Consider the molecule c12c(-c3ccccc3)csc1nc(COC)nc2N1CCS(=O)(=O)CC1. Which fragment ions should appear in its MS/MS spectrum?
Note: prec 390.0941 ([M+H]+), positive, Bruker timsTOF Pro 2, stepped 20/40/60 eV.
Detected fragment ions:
dominant (>30%): m/z 294.1062 / 390.0953
intermediate (5-30%): m/z 140.0500 / 171.0269 / 184.0276 / 185.0331 / 198.0383 / 224.0453 / 225.0489 / 226.0642 / 227.0628 / 253.0712 / 260.1187 / 265.0682 / 266.0749 / 358.0679
